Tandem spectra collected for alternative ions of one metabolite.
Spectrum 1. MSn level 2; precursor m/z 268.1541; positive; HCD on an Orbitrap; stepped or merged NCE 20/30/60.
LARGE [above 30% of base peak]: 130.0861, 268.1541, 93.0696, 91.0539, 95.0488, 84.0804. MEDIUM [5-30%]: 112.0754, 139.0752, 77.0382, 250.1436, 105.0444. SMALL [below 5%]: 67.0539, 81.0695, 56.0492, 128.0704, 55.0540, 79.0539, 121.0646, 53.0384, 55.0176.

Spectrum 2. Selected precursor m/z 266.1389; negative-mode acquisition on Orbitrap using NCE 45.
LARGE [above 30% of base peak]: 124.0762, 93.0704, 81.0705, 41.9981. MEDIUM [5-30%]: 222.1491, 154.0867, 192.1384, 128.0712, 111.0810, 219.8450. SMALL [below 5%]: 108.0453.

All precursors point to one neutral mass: 267.1468 from 268.1541 as [M+H]+; 267.1462 from 266.1389 as [M-H]-.
FORMULA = C14H21NO4
FRAGMENTS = from the [M+H]+ precursor, 130.0861 C6H12NO2+; 95.0488 C6H7O+; 93.0696 C7H9+; 91.0539 C7H7+; 84.0804 C5H10N+
SMILES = O=C(O)C1CCCN(C(=O)C2CC23CCOCC3)C1
